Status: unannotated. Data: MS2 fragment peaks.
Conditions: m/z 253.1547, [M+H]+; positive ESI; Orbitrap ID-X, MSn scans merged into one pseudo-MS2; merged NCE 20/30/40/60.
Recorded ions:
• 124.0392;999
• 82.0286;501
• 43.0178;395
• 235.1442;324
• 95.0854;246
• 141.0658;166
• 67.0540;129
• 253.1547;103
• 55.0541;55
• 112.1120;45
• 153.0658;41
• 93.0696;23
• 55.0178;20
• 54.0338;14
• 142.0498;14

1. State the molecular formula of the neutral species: C13H20N2O3
2. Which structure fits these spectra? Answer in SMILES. Cc1noc(C)c1C(=O)NCC1(CO)CCCC1
